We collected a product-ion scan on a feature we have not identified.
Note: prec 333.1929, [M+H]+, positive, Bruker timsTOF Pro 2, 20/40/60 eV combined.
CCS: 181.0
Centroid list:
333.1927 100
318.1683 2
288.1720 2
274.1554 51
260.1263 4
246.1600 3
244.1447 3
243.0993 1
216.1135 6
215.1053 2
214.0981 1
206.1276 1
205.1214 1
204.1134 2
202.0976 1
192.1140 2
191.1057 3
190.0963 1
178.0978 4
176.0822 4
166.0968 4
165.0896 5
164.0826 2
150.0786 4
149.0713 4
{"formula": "C17H24N4O3", "smiles": "O(C)c1c(C)nc(C2CC2)nc1N1CC2COCCC2(C(N)=O)C1"}
